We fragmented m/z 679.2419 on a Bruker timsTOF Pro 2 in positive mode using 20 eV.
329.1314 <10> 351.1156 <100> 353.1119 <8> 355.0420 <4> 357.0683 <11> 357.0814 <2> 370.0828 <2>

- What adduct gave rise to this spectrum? [2M+Na]+
- Give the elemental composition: C15H21FN2O3S
